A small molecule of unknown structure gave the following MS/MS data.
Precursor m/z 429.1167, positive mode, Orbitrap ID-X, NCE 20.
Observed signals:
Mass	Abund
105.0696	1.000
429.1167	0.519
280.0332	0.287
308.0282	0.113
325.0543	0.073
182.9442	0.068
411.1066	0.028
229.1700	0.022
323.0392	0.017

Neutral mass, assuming [M+H]+: 429.1167 - 1.0073 = 428.1094 Da.
Elemental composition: C22H25BrN2O2, -1.2 ppm, RDBE 11.
How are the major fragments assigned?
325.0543 C14H18BrN2O2+, loss of C8H8
308.0282 C14H15BrNO2+, loss of C8H11N
280.0332 C13H15BrNO+, loss of C9H11NO
182.9442 C7H4BrO+, loss of C15H22N2O
105.0696 C8H9+, loss of C14H17BrN2O2
Structure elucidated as C1N(C(=O)c2ccccc2Br)CCCC1(C)C(=O)NCc1ccccc1C; its formula is C22H25BrN2O2.
